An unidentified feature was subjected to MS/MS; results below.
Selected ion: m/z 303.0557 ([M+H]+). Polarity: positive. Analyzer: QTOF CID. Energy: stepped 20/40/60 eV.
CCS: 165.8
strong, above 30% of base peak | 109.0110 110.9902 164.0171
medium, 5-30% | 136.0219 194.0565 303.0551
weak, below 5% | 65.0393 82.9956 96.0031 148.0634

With [M+H]+ as the ion type, we get M = 303.0557 - 1.0073 = 302.0484.
Of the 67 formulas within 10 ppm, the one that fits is C13H10N4O3S (+3.5 ppm, RDBE 11).
Going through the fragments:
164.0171 C8H6NOS+, loss of C5H5N3O2
136.0219 C7H6NS+, loss of C6H5N3O3
Annotated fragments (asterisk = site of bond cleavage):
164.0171 *Cc1coc(-c2cccs2)n1
Spectrum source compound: c1(-c2cccs2)nc(CNc2ccc([N+](=O)[O-])cn2)co1, C13H10N4O3S.
